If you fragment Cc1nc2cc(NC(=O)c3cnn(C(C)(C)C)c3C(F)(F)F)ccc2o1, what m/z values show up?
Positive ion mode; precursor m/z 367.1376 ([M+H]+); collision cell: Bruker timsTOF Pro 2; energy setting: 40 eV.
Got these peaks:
132.045 <5> 149.072 <4> 150.056 <5> 163.012 <2> 175.051 <4> 202.042 <5> 230.037 <4> 250.043 <14> 251.053 <5> 271.063 <30> 291.069 <3> 311.076 <100>
